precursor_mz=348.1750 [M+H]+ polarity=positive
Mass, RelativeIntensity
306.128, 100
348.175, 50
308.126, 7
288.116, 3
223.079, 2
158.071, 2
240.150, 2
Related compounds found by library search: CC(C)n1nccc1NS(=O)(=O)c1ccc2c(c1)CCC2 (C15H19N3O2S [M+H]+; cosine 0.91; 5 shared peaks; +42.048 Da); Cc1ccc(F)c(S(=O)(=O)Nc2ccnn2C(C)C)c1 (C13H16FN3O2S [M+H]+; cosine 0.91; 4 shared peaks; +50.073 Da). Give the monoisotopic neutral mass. 347.1667. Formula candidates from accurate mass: C13H28F2NO5P (+1.2 ppm), C12H24F3N3O5 (+2.6 ppm), C18H25N3O2S (+2.8 ppm), C15H29N3O2S2 (-6.9 ppm); 50 CHNOPSFCl formulas within 10 ppm. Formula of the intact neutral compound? C18H25N3O2S. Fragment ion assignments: 306.128 C15H20N3O2S+. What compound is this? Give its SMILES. CC(C)n1nccc1NS(=O)(=O)c1ccc(C2CCCCC2)cc1. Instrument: Bruker timsTOF Pro 2. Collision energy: 20 eV. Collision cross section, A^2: 191.2.
